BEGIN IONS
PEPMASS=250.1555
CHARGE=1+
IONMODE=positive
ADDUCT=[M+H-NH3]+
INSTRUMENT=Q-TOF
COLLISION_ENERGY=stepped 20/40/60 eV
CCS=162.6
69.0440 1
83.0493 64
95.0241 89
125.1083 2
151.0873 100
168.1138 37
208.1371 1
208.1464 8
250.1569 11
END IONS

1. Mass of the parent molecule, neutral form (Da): 266.1743
2. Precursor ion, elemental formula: C13H20N3O2+
3. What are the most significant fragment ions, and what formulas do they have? 208.1464 C11H18N3O+, 168.1138 C8H14N3O+, 151.0873 C8H11N2O+, 95.0241 C4H3N2O+, 83.0493 C5H7O+
4. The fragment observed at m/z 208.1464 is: C11H18N3O+
5. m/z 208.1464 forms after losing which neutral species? C2H2O
6. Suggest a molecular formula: C13H22N4O2
7. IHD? 5
8. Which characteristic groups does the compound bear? amide, pyrazole
9. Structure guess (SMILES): CC(C)Cn1cc(C(=O)NC(C)(C)CC(N)=O)cn1
